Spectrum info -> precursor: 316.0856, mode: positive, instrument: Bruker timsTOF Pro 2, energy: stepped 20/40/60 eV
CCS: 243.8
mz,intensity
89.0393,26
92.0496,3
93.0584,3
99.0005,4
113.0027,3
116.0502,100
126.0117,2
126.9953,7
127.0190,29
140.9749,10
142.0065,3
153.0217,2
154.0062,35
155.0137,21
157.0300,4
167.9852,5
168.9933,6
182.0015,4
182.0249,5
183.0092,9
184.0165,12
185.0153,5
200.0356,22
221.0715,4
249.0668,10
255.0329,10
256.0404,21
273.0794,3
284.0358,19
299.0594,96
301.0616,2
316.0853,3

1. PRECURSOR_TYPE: [M+H]+
2. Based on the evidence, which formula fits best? C16H14ClN3O2
3. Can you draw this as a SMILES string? c1c(Cl)cc(NCc2cccc(C#N)c2)c(OC)c1C(N)=O
4. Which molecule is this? 5-chloro-3-{[(3-cyanophenyl)methyl]amino}-2-methoxybenzamide
